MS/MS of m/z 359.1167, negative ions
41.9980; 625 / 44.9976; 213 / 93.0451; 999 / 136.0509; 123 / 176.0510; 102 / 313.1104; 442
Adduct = [M+HCOO]-
Neutral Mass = 314.1179
Candidate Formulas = C11H18F4N4S (-1.1 ppm), C10H21Cl2FN6 (-1.2 ppm), C16H15FN4O2 (+1.9 ppm), C14H20FN2O3P (-3.4 ppm), C15H20ClFN2O2 (-3.9 ppm); 21 CHNOPSFCl formulas within 5 ppm
Formula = C16H15FN4O2
Precursor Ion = C17H16FN4O4-
Fragments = 313.1104 C16H14FN4O2-, 41.9980 CNO-
Smiles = N(C(=O)Nc1ccccn1)C1CC(=O)N(c2ccc(F)cc2)C1
Instrument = Orbitrap ID-X
Collision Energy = merged NCE 15/20/60
